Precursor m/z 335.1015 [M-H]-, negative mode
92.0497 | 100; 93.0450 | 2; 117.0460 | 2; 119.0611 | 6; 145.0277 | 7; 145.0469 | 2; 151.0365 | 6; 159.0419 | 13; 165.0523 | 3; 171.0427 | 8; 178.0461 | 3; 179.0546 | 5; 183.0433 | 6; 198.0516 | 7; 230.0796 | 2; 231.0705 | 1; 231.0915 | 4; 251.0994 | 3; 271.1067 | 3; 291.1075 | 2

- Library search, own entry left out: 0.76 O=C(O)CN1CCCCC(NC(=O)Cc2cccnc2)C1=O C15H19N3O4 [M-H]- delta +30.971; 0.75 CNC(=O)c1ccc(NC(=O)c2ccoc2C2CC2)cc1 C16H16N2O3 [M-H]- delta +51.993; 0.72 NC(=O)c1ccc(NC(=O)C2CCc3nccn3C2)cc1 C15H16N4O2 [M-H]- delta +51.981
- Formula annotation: C17H15F3N2O2
- Substructures: carboxylic acid, tertiary amine, benzene ring, pyridine, trifluoromethyl
- Give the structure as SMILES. O=C(O)c1cccnc1CN1CCc2ccc(C(F)(F)F)cc2C1
- Instrument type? Bruker timsTOF Pro 2
- Energy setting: 40 eV
- CCS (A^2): 190.5
